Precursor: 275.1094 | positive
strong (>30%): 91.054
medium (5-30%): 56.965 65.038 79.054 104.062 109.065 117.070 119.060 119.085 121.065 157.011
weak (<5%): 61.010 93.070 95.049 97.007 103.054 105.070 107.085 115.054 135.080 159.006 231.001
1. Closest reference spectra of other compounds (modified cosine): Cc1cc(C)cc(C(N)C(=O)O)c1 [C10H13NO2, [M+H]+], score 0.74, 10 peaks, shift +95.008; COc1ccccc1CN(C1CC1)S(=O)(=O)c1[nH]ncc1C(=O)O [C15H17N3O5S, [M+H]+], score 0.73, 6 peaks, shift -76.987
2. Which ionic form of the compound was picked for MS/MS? [M+H]+
3. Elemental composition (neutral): C16H18O2S
4. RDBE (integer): 8
5. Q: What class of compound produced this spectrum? Benzene and substituted derivatives / Toluenes
6. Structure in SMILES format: Cc1ccc(S(=O)(=O)c2c(C)cc(C)cc2C)cc1
7. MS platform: Orbitrap ID-X
8. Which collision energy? NCE 60%
